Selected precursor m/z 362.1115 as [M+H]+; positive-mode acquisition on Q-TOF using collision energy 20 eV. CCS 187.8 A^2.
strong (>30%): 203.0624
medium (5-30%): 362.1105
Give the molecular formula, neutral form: C18H14F3N3O2
Proposed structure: Cc1cc(C(=O)Nc2ccc(OC(F)F)cc2)nn1-c1ccc(F)cc1
